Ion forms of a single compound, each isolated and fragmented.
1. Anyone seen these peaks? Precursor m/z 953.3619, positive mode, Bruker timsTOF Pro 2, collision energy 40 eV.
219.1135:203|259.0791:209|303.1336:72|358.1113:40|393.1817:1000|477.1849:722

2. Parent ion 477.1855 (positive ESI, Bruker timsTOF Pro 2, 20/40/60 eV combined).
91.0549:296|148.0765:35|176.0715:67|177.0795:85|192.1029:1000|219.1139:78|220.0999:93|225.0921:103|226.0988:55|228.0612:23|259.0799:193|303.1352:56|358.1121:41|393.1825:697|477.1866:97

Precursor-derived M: 476.1773 from 953.3619 as [2M+H]+; 476.1782 from 477.1855 as [M+H]+.
1. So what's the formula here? C27H28N2O4S
2. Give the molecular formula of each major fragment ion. from the [2M+H]+ precursor, 393.1817 C23H25N2O4+, 358.1113 C19H20NO4S+, 303.1336 C16H19N2O4+, 259.0791 C15H15O2S+, 219.1135 C12H15N2O2+
3. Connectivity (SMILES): COc1cc2c(cc1OC)C(c1cccs1)N(C(=O)C1CC(=O)N(Cc3ccccc3)C1)CC2
